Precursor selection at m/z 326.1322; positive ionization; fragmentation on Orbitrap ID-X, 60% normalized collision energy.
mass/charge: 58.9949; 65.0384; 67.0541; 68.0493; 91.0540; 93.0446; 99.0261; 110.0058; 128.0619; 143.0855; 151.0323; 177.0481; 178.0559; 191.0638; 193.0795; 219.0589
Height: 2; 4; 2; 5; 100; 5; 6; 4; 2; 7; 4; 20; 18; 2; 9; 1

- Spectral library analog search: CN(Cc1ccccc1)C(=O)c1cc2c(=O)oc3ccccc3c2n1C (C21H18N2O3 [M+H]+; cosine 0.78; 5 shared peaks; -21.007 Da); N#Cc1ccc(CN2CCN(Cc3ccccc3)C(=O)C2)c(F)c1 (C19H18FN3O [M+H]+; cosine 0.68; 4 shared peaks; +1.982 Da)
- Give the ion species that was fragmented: [M+H]+
- Give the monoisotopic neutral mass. 325.1249
- Determine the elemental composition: C18H19N3OS
- Composition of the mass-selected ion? C18H20N3OS+
- Peak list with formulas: 178.0559 C9H10N2S+, 177.0481 C9H9N2S+, 91.0540 C7H7+
- Structure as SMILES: CC(C)c1nc(-n2cccc2)sc1C(=O)NCc1ccccc1
- What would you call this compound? N-BENZYL-4-(PROPAN-2-YL)-2-(1H-PYRROL-1-YL)-1,3-THIAZOLE-5-CARBOXAMIDE
